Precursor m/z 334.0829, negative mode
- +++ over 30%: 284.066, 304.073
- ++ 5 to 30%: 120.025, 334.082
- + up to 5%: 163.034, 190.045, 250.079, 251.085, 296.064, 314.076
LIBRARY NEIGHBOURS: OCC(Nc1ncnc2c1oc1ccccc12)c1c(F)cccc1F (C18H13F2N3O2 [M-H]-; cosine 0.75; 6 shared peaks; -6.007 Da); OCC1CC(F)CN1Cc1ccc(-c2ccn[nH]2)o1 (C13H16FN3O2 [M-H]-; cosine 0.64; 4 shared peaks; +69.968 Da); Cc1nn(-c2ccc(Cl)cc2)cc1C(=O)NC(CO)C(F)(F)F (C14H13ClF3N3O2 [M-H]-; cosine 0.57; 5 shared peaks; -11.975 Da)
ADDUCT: [M-H]-
CANDIDATE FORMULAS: C16H15F2N3OS (-0.6 ppm), C10H18Cl2F3N5 (+3.1 ppm), C15H14FN3O5 (-4.7 ppm); 80 CHNOPSFCl formulas within 10 ppm
FORMULA: C16H15F2N3OS
FRAGMENTS: 304.073 C15H12F2N3S-, 284.066 C15H11FN3S-, 120.025 C7H3FN-
SMILES: Cc1nc(NC(CO)c2ccc(F)cc2F)c2c(C)csc2n1
NAME: 2-(2,4-difluorophenyl)-2-({2,5-dimethylthieno[2,3-d]pyrimidin-4-yl}amino)ethan-1-ol
INSTRUMENT: Bruker timsTOF Pro 2
COLLISION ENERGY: 20 eV
CCS: 183.2
